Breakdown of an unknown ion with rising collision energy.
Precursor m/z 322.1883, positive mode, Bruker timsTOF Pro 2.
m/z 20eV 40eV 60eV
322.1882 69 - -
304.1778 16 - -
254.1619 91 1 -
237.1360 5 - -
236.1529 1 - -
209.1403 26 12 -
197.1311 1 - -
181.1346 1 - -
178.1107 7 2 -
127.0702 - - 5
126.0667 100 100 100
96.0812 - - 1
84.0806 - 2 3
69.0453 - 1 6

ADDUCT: [M+H]+
FRAGMENTS: 304.1778 C15H22N5O2+; 254.1619 C11H20N5O2+; 209.1403 C10H17N4O+; 126.0667 C5H8N3O+
FORMULA: C15H23N5O3
SMILES: Cn1nc(CN2CCCCC(NC(=O)C3CC3)C2=O)n(C)c1=O
